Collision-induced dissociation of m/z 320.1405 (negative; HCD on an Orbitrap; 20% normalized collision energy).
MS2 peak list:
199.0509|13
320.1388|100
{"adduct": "[M-H]-", "formula": "C19H19N3O2", "smiles": "CC(NC(=O)CCc1nc2ccccc2c(=O)[nH]1)c1ccccc1"}
